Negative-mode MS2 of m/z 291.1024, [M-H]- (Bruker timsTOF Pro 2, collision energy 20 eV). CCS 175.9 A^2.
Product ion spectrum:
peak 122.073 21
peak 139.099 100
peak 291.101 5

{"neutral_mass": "292.1091", "formula": "C14H17ClN4O", "smiles": "Cc1nc(C(C)(C)NC(=O)Cc2ccc(Cl)cc2)n[nH]1"}
